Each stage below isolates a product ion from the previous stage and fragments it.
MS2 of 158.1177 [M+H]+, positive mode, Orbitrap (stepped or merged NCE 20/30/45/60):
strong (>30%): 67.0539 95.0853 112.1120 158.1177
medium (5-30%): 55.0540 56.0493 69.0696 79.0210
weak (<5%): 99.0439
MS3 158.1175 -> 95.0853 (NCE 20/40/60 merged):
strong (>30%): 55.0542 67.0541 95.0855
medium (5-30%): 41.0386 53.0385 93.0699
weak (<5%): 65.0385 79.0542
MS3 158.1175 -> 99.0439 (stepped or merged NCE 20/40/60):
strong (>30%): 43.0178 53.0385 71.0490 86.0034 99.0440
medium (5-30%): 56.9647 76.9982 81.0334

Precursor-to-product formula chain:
C8H16NO2+ -(CH5NO2)-> C7H11+
C8H16NO2+ -(C3H9N)-> C5H7O2+
Molecular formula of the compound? C8H15NO2. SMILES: CC1CCC(C(=O)O)NC1C.
